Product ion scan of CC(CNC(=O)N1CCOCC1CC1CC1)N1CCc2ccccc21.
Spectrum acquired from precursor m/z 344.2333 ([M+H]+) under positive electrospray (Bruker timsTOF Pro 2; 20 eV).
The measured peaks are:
'142.123': 17
'203.119': 100
'225.160': 88
'344.234': 54
Collision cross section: 186.2
